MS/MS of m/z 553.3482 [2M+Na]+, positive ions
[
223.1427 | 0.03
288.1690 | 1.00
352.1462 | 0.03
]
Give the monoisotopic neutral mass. 265.1790
What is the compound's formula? C14H23N3O2
Label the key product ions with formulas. 288.1690 C14H23N3NaO2+
What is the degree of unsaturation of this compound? 5
Key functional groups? amide, alcohol, pyrazole
Enter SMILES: CC(CO)(NC(=O)Cc1ccn[nH]1)C1CCCCC1
Exam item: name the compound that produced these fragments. N-(2-cyclohexyl-1-hydroxypropan-2-yl)-2-(1H-pyrazol-5-yl)acetamide
MS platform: Bruker timsTOF Pro 2
Energy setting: 40 eV
CCS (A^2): 228.4
